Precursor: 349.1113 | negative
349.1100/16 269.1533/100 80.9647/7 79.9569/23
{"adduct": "[M-H]-", "neutral_mass": "350.1188", "formula": "C18H22O5S", "fragments": "80.9647 HO3S-; 79.9569 O3S-", "diagnostic_ions": "79.9569 = SO3 radical anion", "class": "Lipids and lipid-like molecules > Steroids and steroid derivatives > Sulfated steroids", "np_class": "Terpenoids; Steroids", "name": "Estrone sulfate", "smiles": "CC12CCC3c4ccc(OS(=O)(=O)O)cc4CCC3C1CCC2=O", "main_family": "Hominidae", "instrument": "Orbitrap ID-X", "collision_energy": "NCE 45%"}
